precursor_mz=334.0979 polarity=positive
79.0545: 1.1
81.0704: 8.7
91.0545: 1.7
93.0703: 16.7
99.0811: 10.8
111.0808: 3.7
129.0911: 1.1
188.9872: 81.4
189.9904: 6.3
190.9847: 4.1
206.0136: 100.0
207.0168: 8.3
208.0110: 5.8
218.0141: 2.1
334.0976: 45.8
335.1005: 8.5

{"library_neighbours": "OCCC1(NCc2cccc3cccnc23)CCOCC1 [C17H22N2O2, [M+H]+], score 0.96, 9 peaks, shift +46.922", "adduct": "[M+H]+", "formula": "C15H21Cl2NO3", "smiles": "COc1c(Cl)cc(Cl)cc1CNC1(CCO)CCOCC1", "instrument": "Bruker timsTOF Pro 2", "collision_energy": "20 eV", "ccs": "174.5"}
